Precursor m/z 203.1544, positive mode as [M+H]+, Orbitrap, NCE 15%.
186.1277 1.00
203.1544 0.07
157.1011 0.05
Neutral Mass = 202.1470
Formula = C13H18N2
Fragments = 186.1277 C13H16N+; 157.1011 C12H13+
Neutral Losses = H3N (ammonia) to 186.1277
Groups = primary amine; secondary amine; benzene ring; piperidine
Smiles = NC1c2ccccc2CC12CCNCC2
